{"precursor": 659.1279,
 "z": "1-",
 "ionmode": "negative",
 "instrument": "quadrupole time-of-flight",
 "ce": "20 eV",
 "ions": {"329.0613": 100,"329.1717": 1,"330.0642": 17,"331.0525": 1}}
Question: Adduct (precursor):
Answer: [2M-H]-
Question: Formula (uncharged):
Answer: C16H14N2O4S
Question: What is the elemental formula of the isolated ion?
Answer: C32H27N4O8S2-
Question: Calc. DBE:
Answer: 11
